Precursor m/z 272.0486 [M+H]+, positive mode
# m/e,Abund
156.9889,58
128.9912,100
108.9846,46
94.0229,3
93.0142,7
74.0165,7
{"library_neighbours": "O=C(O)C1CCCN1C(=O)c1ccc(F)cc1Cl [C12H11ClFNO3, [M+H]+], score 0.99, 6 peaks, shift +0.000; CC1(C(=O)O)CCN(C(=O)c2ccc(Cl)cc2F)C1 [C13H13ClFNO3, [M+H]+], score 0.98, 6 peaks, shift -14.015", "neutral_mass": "271.0411", "formula": "C12H11ClFNO3", "smiles": "O=C(O)C1CCN(C(=O)c2ccc(Cl)cc2F)C1", "instrument": "Bruker timsTOF Pro 2", "collision_energy": "60 eV", "ccs": "155.8"}
